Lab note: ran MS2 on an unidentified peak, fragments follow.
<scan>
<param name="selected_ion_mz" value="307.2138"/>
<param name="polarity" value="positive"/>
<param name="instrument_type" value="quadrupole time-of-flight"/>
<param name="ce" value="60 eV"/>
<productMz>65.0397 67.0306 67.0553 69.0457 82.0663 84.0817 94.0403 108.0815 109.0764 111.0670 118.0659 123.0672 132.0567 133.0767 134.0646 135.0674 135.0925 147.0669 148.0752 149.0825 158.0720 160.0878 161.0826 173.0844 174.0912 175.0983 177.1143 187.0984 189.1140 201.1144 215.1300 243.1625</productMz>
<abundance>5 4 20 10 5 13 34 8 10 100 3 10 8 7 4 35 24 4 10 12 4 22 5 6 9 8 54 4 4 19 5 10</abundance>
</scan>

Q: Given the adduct [M+H]+, what is the neutral mass? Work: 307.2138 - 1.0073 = 306.2065 Da.
With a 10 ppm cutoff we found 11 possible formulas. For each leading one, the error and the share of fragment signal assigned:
C16H26N4O2 +3.1 ppm, 81%
C9H23FN10O +8.1 ppm, 43%
C11H24F2N8 -8.7 ppm, 35%
Result: C16H26N4O2 explains the most MS/MS signal at +3.1 ppm, RDBE 6.
Key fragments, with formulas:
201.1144 C11H13N4+, loss of C5H14O2
177.1143 C9H13N4+, loss of C7H14O2
160.0878 C9H10N3+, loss of C7H17NO2
135.0674 C6H7N4+, loss of C10H20O2
111.0670 C4H7N4+, loss of C12H20O2
94.0403 C4H4N3+, loss of C12H23NO2
67.0553 C5H7+, loss of C11H20N4O2
Fragment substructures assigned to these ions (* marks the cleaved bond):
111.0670 *Nc1ccnc(N*)n1
Conclusion: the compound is C1CCC(OC)C1Nc1nccc(NC2CCCC2OC)n1, formula C16H26N4O2.
